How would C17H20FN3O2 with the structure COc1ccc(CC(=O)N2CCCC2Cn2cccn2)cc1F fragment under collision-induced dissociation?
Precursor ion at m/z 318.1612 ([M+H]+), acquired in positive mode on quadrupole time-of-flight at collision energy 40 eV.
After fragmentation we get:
84.0810  94 <C5H10N+>
139.0561  100 <C8H8FO+>
152.1188  3
220.1137  3 <C13H15FNO+>
235.1008  8 <C13H14FNO2+>
250.1240  89 <C14H17FNO2+>
